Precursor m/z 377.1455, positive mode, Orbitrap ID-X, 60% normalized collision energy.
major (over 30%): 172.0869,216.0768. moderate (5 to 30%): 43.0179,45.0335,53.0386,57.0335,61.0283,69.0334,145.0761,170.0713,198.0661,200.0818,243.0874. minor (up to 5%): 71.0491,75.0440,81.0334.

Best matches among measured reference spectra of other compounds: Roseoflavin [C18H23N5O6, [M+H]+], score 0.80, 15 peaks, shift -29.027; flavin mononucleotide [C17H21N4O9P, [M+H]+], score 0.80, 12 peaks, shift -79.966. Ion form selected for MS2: [M+H]+. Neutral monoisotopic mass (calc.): 376.1383. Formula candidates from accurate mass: C17H20N4O6 (-0.2 ppm), C19H30Cl2OS (-3.2 ppm), C16H23F2N2O4P (+5.0 ppm); 53 CHNOPSFCl formulas within 5 ppm. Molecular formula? C17H20N4O6. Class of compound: Alloxazines and isoalloxazines. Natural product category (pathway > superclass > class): Alkaloids / Pseudoalkaloids. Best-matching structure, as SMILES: Cc1cc2nc3c(=O)[nH]c(=O)nc-3n(CC(O)C(O)C(O)CO)c2cc1C. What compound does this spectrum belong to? riboflavin.
